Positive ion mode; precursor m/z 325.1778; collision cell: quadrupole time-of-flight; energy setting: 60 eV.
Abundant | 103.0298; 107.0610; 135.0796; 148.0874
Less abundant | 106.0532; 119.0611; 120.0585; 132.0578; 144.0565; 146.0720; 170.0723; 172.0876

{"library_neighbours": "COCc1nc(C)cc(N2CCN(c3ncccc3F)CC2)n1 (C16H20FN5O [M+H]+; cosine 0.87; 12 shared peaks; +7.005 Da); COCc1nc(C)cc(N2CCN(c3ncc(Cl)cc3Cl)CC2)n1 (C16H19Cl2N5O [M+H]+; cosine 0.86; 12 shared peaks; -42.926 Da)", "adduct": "[M+H]+", "candidate_formulas": "C14H29FN2OS2 (0.0 ppm), C17H20N6O (+2.0 ppm), C15H25N4O2P (-3.1 ppm), C13H26ClFN4O2 (-7.1 ppm); 35 CHNOPSFCl formulas within 10 ppm", "formula": "C17H20N6O", "smiles": "n1c(C#N)cccc1N1CCN(c2cc(C)nc(COC)n2)CC1"}
